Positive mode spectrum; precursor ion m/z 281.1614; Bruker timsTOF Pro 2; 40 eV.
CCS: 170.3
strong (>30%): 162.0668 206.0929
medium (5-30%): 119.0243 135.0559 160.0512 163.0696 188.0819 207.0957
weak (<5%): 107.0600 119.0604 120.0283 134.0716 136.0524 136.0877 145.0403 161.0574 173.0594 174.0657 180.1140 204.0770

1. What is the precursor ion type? [M+H]+
2. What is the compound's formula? C13H20N4O3
3. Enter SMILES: CC(O)CNC(=O)Nc1ccc(N2CCOCC2)nc1
